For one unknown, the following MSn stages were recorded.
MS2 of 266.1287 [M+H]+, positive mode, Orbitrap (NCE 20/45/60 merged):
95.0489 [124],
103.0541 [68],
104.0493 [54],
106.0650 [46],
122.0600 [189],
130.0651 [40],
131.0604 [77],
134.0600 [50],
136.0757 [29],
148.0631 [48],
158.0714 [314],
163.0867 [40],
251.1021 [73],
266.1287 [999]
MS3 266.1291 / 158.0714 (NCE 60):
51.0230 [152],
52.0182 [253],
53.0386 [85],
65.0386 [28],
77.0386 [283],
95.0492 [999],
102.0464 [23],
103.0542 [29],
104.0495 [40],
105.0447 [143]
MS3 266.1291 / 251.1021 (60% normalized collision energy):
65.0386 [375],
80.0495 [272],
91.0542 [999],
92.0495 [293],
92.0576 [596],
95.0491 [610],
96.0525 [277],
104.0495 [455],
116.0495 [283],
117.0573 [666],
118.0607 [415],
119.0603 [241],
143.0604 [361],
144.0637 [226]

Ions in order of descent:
C16H16N3O+, minus C7H8O gives C9H8N3+
Formula	C16H15N3O
Smiles	O(C)c1ccc(Nc2ccn(-c3ccccc3)n2)cc1
